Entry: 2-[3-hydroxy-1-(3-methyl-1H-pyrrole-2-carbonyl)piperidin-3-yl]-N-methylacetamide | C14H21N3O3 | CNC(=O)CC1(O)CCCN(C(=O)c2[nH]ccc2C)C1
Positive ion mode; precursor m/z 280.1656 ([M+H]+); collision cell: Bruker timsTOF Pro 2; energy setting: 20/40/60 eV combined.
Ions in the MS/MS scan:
intense (> 30 %): 173.1292 [C8H17N2O2+] / 96.0809 [C6H10N+] / 155.1185 [C8H15N2O+]. moderate (5–30 %): 108.0449 [C6H6NO+] / 82.0653 [C5H8N+] / 124.0756 [C7H10NO+] / 126.0916 [C7H12NO+]. faint (≤ 5 %): 138.0914 [C8H12NO+].
Collision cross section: 161.2
